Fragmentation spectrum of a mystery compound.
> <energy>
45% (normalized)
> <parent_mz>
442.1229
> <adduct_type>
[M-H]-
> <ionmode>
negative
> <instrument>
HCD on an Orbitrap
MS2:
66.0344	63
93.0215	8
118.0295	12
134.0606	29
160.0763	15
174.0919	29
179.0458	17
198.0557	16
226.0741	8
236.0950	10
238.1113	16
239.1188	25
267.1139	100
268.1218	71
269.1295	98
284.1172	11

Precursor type [M-H]-; M(neutral) = 442.1229 + 1.0073 = 443.1302 Da.
5 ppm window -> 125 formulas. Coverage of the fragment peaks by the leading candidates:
C16H25Cl2F2N5O3 -0.2 ppm, 100%
C15H19F2N9O3S +0.5 ppm, 100%
C19H20F3N3O6 -0.5 ppm, 100%
C17H25N5O5S2 +1.1 ppm, 100%
C22H22FN3O4S -3.0 ppm, 100%
Both C22H22FN3O4S and C19H20F3N3O6 annotate the same product ions, yet the formula is C22H22FN3O4S (-3.0 ppm, RDBE 13).
The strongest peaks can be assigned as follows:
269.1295 C16H17N2O2-, loss of C6H4FNO2S
268.1218 C16H16N2O2-, loss of C6H5FNO2S
267.1139 C16H15N2O2-, loss of C6H6FNO2S
134.0606 C8H8NO-, loss of C14H13FN2O3S
66.0344 C4H4N-, loss of C18H17FN2O4S
Match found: C22H22FN3O4S / c1cc(CN(C(=O)c2cc(S(=O)(=O)Nc3ccccc3F)c[nH]2)C2CC2)ccc1OC
